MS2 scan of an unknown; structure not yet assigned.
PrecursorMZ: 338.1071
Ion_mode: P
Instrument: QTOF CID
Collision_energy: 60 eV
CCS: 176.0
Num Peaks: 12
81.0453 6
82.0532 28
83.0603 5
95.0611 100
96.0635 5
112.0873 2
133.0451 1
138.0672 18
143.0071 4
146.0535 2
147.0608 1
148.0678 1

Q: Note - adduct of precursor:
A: [M+H]+
Q: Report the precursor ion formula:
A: C16H18ClFN3O2+
Q: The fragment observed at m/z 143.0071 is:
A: C7H5ClF+
Q: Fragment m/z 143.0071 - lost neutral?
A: C9H13N3O2
Q: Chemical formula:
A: C16H17ClFN3O2
Q: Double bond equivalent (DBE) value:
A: 9
Q: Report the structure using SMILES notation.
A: O=C(NCCc1ncc[nH]1)C1CCOC1c1ccc(Cl)c(F)c1
